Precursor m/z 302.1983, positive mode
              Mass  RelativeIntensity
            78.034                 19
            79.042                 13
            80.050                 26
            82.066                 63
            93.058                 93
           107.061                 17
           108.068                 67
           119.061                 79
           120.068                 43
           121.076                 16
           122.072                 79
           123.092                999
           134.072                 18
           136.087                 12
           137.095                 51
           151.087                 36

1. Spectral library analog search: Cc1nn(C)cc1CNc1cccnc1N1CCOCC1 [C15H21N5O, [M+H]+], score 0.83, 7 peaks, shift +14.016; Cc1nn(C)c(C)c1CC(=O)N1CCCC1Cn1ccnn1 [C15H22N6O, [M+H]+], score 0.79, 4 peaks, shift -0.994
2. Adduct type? [M+H]+
3. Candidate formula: C16H23N5O
4. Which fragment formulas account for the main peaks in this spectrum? 151.087 C8H11N2O+, 123.092 C7H11N2+, 120.068 C7H8N2+, 119.061 C7H7N2+, 108.068 C6H8N2+, 93.058 C6H7N+
5. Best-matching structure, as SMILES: Cc1nn(C)c(C)c1CC(=O)N(C)c1cccnc1N(C)C
6. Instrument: Bruker timsTOF Pro 2
7. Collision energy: 60 eV
8. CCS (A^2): 172.0
